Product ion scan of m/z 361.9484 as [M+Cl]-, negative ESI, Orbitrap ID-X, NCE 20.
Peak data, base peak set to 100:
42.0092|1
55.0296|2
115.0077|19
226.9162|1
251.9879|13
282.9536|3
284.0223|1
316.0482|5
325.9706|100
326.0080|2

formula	C10H10BrN5OS
smiles	c1(SCC(=O)Nc2cccc(Br)c2)nnnn1C
name	N-(3-bromophenyl)-2-[(1-methyl-1H-tetraazol-5-yl)sulfanyl]acetamide
